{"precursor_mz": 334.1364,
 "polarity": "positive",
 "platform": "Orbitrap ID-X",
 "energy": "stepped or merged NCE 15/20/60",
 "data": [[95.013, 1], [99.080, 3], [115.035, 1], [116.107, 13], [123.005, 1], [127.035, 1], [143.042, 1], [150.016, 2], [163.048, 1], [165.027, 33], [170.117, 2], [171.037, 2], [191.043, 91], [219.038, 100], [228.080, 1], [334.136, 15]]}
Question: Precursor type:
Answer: [M+H]+
Question: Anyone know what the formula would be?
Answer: C14H18F3N3O3
Question: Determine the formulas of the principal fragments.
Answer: 219.038 C8H6F3N2O2+, 191.043 C7H6F3N2O+, 165.027 C5H4F3N2O+
Question: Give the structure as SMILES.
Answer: CC(C(=O)NCC1CCOCC1)n1nc(C(F)(F)F)ccc1=O
